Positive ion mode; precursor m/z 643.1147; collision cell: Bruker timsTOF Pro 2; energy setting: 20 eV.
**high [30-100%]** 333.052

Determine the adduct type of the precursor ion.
[2M+Na]+
So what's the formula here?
C13H14N2O5S
